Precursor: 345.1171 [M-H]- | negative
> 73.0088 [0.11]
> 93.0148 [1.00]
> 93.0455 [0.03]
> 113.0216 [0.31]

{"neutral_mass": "346.1241", "formula": "C17H16F2N4O2", "smiles": "O=C(Nc1ccncc1)N1CCN(C(=O)c2ccc(F)cc2F)CC1", "name": "4-(2,4-difluorobenzoyl)-N-(pyridin-4-yl)piperazine-1-carboxamide", "instrument": "Bruker timsTOF Pro 2", "collision_energy": "60 eV", "ccs": "184.4"}
